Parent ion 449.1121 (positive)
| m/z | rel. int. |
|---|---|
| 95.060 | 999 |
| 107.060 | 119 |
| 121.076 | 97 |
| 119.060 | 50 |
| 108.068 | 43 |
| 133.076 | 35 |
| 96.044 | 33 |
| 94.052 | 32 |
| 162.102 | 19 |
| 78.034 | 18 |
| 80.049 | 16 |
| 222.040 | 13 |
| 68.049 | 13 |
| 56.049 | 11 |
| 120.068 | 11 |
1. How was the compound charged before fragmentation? [M+H]+
2. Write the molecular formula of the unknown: C20H24N4O2S3
3. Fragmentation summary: 133.076 C8H9N2+, 121.076 C7H9N2+, 119.060 C7H7N2+, 108.068 C6H8N2+, 107.060 C6H7N2+, 95.060 C5H7N2+, 94.052 C5H6N2+
4. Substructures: sulfonamide; pyridine; piperazine; thiophene; thiazole
5. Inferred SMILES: CC(C)(C)c1csc(-c2csc(S(=O)(=O)N3CCN(c4ccccn4)CC3)c2)n1
6. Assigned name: 1-{[4-(4-TERT-BUTYL-1,3-THIAZOL-2-YL)THIOPHEN-2-YL]SULFONYL}-4-(PYRIDIN-2-YL)PIPERAZINE
7. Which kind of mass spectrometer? Orbitrap ID-X
8. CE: 60% (normalized)
